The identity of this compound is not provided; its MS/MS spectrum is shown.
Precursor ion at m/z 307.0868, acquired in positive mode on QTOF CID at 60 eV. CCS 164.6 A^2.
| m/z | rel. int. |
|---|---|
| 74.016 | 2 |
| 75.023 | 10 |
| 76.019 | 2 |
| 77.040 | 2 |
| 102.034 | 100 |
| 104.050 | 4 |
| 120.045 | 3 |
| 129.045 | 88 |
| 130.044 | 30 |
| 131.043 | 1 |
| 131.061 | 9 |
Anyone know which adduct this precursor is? [M+H]+
Neutral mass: 306.0787
What's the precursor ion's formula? C13H15N4O3S+
Fragment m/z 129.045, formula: C8H5N2+
Anyone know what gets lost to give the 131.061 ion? C5H8N2O3S
Empirical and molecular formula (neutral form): C13H14N4O3S
What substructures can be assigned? amide; sulfonamide; benzene ring; pyrrolidine
Structure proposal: NS(=O)(=O)C1CCN(C(=O)c2cnc3ccccc3n2)C1
Proposed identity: 1-(quinoxaline-2-carbonyl)pyrrolidine-3-sulfonamide
